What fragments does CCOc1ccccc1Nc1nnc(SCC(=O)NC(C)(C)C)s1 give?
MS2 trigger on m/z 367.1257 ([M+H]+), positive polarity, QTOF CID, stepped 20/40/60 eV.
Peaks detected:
| m/z | rel. int. | ion |
|---|---|---|
| 294.0374 | 100 | C12H12N3O2S2+ |
| 152.0173 | 68 |  |
| 180.0487 | 30 |  |
| 311.0636 | 28 | C12H15N4O2S2+ |
| 367.1265 | 27 | C16H23N4O2S2+ |
| 136.0399 | 21 |  |
| 120.0449 | 20 | C7H6NO+ |
| 133.0402 | 14 |  |
| 134.0492 | 11 |  |
| 296.0340 | 11 |  |
| 218.0930 | 8 |  |
| 105.0452 | 7 |  |
| 162.0701 | 6 |  |
| 93.0337 | 6 | C6H5O+ |
| 161.0716 | 6 |  |
| 252.0266 | 5 | C10H10N3OS2+ |
